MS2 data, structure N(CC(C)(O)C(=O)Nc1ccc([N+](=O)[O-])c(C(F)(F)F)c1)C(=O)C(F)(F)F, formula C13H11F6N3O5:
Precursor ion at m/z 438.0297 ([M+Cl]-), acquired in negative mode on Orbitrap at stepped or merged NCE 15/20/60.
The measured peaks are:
  68.995,3.0 <CF3->
  98.024,5.6 <C4H4NO2->
  126.019,3.7 <C5H4NO3->
  175.025,6.3
  205.022,65.5
  206.006,3.7
  402.051,100.0
